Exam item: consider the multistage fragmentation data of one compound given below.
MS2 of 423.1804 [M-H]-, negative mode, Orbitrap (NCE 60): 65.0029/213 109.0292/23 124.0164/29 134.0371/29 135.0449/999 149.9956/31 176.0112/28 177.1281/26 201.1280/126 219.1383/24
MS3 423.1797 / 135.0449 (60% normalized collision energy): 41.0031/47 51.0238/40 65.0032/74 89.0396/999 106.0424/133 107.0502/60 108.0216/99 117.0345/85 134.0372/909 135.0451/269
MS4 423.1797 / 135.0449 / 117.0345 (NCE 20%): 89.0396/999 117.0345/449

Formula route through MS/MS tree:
C25H27O6-, minus C17H20O4 gives C8H7O2-, minus H2O gives C8H5O-
Formula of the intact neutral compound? C25H28O6. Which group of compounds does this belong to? Phenylpropanoids and polyketides > Flavonoids > Flavans. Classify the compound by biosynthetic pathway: Shikimates and Phenylpropanoids; Flavonoids; Flavanones. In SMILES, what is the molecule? CC(C)=CCCC(C)=CCc1c(O)cc2c(c1O)C(=O)CC(c1ccc(O)c(O)c1)O2. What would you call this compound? Nymphaeol a.
